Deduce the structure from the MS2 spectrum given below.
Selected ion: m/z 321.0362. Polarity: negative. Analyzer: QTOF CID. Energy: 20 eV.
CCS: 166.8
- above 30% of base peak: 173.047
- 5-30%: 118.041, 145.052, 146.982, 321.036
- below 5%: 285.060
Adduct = [M-H]-
Formula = C14H9ClF2N4O
Groups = amide, benzene ring, pyridine, aryl fluoride, aryl chloride
Smiles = C(=O)(NCc1nnc2ccccn12)c1cc(F)c(F)cc1Cl
Name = 2-chloro-4,5-difluoro-N-({[1,2,4]triazolo[4,3-a]pyridin-3-yl}methyl)benzamide
